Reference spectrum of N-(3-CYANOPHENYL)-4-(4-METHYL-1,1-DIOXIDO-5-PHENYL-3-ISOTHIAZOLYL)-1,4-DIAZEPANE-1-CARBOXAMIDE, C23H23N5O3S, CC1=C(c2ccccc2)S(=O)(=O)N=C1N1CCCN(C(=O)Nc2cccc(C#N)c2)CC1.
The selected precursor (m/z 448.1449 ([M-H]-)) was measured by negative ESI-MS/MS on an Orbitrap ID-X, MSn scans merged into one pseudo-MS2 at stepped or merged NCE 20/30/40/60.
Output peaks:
strong (>30%): 221.039 304.112
medium (5-30%): 41.014 63.962 67.030 70.066 124.088 142.066 170.085 171.092 206.028 234.046 247.054
weak (<5%): 103.969 183.092 220.044
